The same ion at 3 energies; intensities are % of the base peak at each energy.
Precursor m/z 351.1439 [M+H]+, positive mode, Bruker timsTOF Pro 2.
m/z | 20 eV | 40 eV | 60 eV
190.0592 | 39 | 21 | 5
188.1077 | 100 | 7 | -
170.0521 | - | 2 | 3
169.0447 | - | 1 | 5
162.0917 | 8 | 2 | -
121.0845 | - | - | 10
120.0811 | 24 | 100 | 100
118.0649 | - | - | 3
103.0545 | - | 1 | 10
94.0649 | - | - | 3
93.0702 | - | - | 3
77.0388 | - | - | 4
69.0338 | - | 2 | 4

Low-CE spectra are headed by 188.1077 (C12H14NO+); high-CE spectra are headed by 120.0811 (C8H10N+).
Q: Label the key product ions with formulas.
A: 190.0592 C7H7F3N3+, 188.1077 C12H14NO+, 120.0811 C8H10N+
Q: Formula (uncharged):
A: C17H17F3N4O
Q: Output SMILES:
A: CC(Nc1nccc(C(F)(F)F)n1)c1ccc(NC(=O)C2CC2)cc1
Q: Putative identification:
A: N-[4-(1-{[4-(trifluoromethyl)pyrimidin-2-yl]amino}ethyl)phenyl]cyclopropanecarboxamide
